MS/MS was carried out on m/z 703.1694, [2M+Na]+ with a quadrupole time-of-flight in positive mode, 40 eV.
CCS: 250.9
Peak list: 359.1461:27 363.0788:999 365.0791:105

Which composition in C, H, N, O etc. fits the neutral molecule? C15H17FN2O4S
